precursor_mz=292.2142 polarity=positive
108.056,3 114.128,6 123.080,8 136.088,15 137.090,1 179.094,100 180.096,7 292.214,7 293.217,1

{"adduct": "[M+H]+", "candidate_formulas": "C12H26FN5O2 (-0.4 ppm), C13H30N3O2P (-2.2 ppm), C14H30ClN3O (-2.8 ppm), C15H25N5O (+3.5 ppm), C12H29N5OS (-8.1 ppm); 7 CHNOPSFCl formulas within 10 ppm", "formula": "C15H25N5O", "precursor_ion": "C15H26N5O+", "fragments": "179.094 C8H11N4O+; 136.088 C7H10N3+; 123.080 C8H11O+; 114.128 C7H16N+", "groups": "urea; long alkyl chain", "smiles": "O=C(NCCc1nnc2n1CCC2)N1CCCCCCC1", "instrument": "Bruker timsTOF Pro 2", "collision_energy": "20/40/60 eV combined", "ccs": "172.2"}
